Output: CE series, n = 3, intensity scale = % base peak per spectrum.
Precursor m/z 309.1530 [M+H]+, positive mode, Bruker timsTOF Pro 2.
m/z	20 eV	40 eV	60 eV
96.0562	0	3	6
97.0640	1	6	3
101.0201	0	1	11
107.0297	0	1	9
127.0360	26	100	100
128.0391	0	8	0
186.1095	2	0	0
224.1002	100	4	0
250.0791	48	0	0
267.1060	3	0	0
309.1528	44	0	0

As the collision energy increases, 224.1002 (C11H12F2N3+) gives way to 127.0360 (C7H5F2+) as the dominant ion.
FRAGMENTS	250.0791 C12H10F2N3O+; 224.1002 C11H12F2N3+; 127.0360 C7H5F2+
FORMULA	C15H18F2N4O
SMILES	n1cc(C)c(NC(=O)NC(C)C)n1Cc1cc(F)ccc1F
NAME	1-{1-[(2,5-difluorophenyl)methyl]-4-methyl-1H-pyrazol-5-yl}-3-(propan-2-yl)urea
